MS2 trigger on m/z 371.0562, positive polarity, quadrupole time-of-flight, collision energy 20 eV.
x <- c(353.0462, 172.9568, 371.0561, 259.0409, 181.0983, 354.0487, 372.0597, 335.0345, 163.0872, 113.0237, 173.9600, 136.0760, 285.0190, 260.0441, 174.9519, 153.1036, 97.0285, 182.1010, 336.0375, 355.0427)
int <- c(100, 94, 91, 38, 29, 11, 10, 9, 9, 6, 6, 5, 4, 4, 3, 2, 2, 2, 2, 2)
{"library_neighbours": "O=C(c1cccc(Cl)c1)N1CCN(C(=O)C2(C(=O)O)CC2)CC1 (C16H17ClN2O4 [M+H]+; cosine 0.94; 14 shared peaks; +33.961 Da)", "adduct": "[M+H]+", "neutral_mass": "370.0487", "candidate_formulas": "C16H16Cl2N2O4 (+0.6 ppm), C10H11ClN10O2S (+3.7 ppm), C11H18ClF3O6S (+6.6 ppm); 183 CHNOPSFCl formulas within 10 ppm", "formula": "C16H16Cl2N2O4", "smiles": "O=C(c1cccc(Cl)c1Cl)N1CCN(C(=O)C2(C(=O)O)CC2)CC1"}
